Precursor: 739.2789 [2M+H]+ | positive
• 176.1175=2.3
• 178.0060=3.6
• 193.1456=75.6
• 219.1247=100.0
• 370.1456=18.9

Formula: C19H20ClN5O
Fragments: 219.1247 C11H15N4O+; 193.1456 C10H17N4+; 178.0060 C9H5ClNO+
Smiles: O=C(c1[nH]c2ccccc2c1Cl)N1CCC(c2nncn2C2CC2)CC1
Name: 3-chloro-2-[4-(4-cyclopropyl-4H-1,2,4-triazol-3-yl)piperidine-1-carbonyl]-1H-indole
Instrument: Bruker timsTOF Pro 2
Collision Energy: 60 eV
Ccs: 266.6
